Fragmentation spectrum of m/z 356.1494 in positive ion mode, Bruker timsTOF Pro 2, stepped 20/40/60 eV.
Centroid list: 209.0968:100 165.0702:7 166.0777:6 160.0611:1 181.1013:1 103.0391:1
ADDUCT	[M+H]+
FORMULA	C20H21NO5
SMILES	COC(C)(C(=O)O)C(=O)NCc1ccc(-c2ccc3c(c2)CCO3)cc1
